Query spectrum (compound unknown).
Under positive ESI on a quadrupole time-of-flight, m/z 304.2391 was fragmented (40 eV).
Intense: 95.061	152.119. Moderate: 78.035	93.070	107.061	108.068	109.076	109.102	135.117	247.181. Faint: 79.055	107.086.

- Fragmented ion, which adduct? [M+H]+
- Annotate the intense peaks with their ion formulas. 152.119 C8H14N3+; 109.102 C8H13+; 95.061 C5H7N2+
- Determine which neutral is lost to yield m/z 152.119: C10H16O
- Identify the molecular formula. C18H29N3O
- Annotated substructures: amide; tertiary amine; pyridine
- Structure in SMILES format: CC(CC(=O)Nc1cc(CN(C)C)ccn1)C1CCCCC1
